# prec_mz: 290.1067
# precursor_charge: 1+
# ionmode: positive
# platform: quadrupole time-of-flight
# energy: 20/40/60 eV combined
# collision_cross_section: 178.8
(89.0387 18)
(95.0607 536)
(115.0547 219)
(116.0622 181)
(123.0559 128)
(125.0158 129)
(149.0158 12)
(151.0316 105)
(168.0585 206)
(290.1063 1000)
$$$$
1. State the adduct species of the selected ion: [M+H]+
2. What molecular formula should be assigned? C15H16ClN3O
3. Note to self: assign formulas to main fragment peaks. 168.0585 C9H11ClN+; 151.0316 C9H8Cl+; 125.0158 C7H6Cl+; 123.0559 C6H7N2O+; 116.0622 C9H8+; 115.0547 C9H7+; 95.0607 C5H7N2+
4. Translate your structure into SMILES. c1c(CC(=O)NC2CC2c2cccc(Cl)c2)cnn1C
